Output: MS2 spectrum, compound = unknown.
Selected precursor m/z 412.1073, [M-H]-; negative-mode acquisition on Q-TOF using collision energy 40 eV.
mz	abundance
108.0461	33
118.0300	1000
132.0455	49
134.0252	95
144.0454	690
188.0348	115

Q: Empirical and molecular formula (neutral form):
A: C21H20ClN3O4
Q: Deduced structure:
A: O=C1Nc2ccccc2OC1CC(=O)N1CCN(C(=O)c2cccc(Cl)c2)CC1
